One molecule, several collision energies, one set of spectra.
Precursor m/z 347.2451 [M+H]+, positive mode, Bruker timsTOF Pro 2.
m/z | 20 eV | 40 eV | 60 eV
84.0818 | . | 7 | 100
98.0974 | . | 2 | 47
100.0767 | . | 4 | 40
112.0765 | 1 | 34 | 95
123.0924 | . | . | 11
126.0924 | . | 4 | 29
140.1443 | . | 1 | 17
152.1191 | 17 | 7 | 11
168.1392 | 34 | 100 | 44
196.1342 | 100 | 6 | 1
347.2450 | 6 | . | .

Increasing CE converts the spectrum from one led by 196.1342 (C11H18NO2+) to one led by 84.0818 (C5H10N+).
- What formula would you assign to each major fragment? 196.1342 C11H18NO2+, 168.1392 C10H18NO+, 152.1191 C8H14N3+, 140.1443 C9H18N+, 126.0924 C7H12NO+, 123.0924 C7H11N2+, 112.0765 C6H10NO+, 100.0767 C5H10NO+
- What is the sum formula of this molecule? C19H30N4O2
- Structure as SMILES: CC(C)CC(C(=O)N1CCCC(c2ncc[nH]2)C1)N1CCCCC1=O
